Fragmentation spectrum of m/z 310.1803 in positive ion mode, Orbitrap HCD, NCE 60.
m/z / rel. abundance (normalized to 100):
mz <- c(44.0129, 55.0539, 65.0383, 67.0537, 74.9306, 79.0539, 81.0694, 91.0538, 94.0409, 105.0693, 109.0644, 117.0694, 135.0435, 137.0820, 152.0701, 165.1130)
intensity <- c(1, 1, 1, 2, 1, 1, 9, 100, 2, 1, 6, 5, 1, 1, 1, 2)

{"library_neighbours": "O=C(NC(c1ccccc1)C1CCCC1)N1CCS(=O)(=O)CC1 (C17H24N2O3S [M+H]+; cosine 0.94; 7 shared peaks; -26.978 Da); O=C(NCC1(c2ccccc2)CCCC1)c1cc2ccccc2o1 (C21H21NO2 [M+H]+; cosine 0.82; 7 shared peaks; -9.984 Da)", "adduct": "[M+H]+", "neutral_mass": "309.1729", "candidate_formulas": "C11H25FN5O2P (+0.1 ppm), C12H25ClFN5O (-0.5 ppm), C20H23NO2 (+0.5 ppm), C17H24FNO3 (-3.2 ppm); 11 CHNOPSFCl formulas within 5 ppm", "formula": "C20H23NO2", "diagnostic_ions": "91.0538 = benzyl/tropylium", "rdbe": "10", "groups": "amide, methoxy, benzene ring", "smiles": "COc1cccc(C(=O)NC(c2ccccc2)C2CCCC2)c1"}
